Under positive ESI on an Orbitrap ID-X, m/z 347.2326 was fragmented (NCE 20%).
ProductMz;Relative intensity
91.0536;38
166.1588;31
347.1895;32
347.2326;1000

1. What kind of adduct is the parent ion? [M+H]+
2. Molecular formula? C20H30N2O3
3. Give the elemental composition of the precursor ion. C20H31N2O3+
4. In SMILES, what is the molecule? COc1cc(OC)cc(C(=O)NCC2CCN(C3CCCC3)CC2)c1
